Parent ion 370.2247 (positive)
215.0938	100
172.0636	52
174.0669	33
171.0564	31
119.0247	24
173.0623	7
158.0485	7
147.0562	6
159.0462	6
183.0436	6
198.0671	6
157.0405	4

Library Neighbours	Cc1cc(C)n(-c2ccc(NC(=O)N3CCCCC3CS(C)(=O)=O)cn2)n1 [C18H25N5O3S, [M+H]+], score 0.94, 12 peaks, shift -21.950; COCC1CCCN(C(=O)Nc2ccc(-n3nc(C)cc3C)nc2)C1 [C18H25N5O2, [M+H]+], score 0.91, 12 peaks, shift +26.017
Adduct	[M+H]+
Candidate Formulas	C20H27N5O2 (+2.6 ppm), C16H35NO6S (-2.9 ppm), C15H28ClN9 (+4.9 ppm), C17H37ClNO3P (-6.9 ppm); 34 CHNOPSFCl formulas within 10 ppm
Formula	C20H27N5O2
Fragments	215.0938 C11H11N4O+; 174.0669 C9H8N3O+; 171.0564 C10H7N2O+; 147.0562 C8H7N2O+; 119.0247 C6H3N2O+
Smiles	C1CC2(CCCN(C(=O)Nc3ccc(-n4nc(C)cc4C)nc3)C2)CCO1
Instrument	Bruker timsTOF Pro 2
Collision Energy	60 eV
Ccs	199.7
